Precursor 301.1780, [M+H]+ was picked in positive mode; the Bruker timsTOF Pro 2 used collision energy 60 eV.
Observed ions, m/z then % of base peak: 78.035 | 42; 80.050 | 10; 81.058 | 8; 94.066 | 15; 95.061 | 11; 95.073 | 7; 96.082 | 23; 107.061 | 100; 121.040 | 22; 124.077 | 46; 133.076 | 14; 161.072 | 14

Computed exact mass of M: 300.1699
Elemental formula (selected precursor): C15H21N6O+
Label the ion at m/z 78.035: C5H4N+
What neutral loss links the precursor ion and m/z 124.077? C8H11N5
Which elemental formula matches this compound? C15H20N6O
What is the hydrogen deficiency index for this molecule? 9
Please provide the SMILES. n1(C)ncnc1CN1CCCC(C(=O)Nc2ccccn2)C1
